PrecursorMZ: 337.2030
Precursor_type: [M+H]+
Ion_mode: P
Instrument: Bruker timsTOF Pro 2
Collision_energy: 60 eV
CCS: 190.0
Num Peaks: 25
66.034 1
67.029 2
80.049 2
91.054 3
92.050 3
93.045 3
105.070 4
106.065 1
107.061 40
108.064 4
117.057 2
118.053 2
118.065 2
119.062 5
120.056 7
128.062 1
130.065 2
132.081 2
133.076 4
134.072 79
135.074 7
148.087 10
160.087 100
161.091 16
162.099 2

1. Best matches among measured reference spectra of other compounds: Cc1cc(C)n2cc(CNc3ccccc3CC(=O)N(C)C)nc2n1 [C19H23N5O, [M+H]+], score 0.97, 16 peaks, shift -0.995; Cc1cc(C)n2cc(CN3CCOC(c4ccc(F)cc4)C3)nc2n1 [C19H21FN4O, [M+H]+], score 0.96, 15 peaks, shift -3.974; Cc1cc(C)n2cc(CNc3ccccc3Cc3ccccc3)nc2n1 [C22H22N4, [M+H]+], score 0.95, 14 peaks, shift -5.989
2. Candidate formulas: C20H24N4O (+2.1 ppm), C20H32S2 (+3.5 ppm), C16H32O5S (-3.9 ppm), C15H30FN2O3P (-6.2 ppm), C14H29ClN4O3 (+8.6 ppm); 25 CHNOPSFCl formulas within 10 ppm
3. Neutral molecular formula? C20H24N4O
4. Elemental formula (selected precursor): C20H25N4O+
5. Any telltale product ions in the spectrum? 91.054 = benzyl/tropylium
6. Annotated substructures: tertiary amine; benzene ring; morpholine; imidazole; pyrimidine
7. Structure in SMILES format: Cc1cc(C)n2cc(CN3CC(C)OC(c4ccccc4)C3)nc2n1
8. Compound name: 4-({5,7-dimethylimidazo[1,2-a]pyrimidin-2-yl}methyl)-2-methyl-6-phenylmorpholine
